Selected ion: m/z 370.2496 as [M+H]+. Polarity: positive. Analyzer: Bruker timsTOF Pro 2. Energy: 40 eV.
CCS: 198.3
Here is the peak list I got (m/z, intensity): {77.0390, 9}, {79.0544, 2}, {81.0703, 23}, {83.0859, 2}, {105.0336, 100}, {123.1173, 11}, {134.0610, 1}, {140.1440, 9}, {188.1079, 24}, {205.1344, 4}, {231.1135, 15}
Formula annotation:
C22H31N3O2
Proposed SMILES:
O=C(NC1CCN(C(=O)c2ccccc2)CC1)NC1CC1C1CCCCC1
